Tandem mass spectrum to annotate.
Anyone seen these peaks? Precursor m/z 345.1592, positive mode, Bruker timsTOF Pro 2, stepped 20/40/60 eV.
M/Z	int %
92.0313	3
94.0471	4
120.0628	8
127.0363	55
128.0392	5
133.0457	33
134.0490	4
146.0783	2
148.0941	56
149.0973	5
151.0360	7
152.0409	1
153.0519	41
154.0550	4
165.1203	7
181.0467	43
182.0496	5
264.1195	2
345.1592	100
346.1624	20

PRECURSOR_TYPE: [M+H]+. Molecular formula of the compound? C17H20F4N2O. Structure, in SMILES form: O=C(NC1CCN(CC(F)F)CC1)C1CC1c1c(F)cccc1F.
